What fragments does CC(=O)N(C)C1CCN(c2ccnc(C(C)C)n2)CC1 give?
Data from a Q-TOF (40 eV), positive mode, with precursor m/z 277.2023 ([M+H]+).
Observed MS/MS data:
(70.066, 22) "C4H8N+"
(112.077, 34) "C6H10NO+"
(121.077, 32) "C7H9N2+"
(138.103, 23) "C7H12N3+"
(140.108, 70) "C8H14NO+"
(150.103, 1000) "C8H12N3+"
(176.119, 77) "C10H14N3+"
(204.150, 646) "C12H18N3+"
(261.172, 21) "C14H21N4O+"
(277.203, 144) "C15H25N4O+"
Collision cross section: 169.2
